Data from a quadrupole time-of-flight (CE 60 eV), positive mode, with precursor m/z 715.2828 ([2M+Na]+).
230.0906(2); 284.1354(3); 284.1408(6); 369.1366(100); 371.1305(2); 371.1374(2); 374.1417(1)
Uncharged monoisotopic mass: 346.1463
What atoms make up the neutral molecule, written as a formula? C17H22N4O2S
Write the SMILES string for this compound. CCC(C)(NC(=O)c1cc(N2CCOCC2)ccn1)c1nccs1
What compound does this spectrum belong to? 4-(morpholin-4-yl)-N-[2-(1,3-thiazol-2-yl)butan-2-yl]pyridine-2-carboxamide
